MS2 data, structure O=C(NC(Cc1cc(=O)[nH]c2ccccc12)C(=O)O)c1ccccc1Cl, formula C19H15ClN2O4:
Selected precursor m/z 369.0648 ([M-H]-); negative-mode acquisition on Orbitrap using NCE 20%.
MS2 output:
- 289.0976; 100 (C18H13N2O2-)
- 325.0742; 53 (C18H14ClN2O2-)
- 214.0503; 51 (C12H8NO3-)
- 170.0605; 27 (C11H8NO-)
- 158.0604; 21 (C10H8NO-)
- 144.0449; 10 (C9H6NO-)
- 154.0059; 8 (C7H5ClNO-)
- 369.0639; 5 (C19H14ClN2O4-)
- 41.9981; 2 (CNO-)
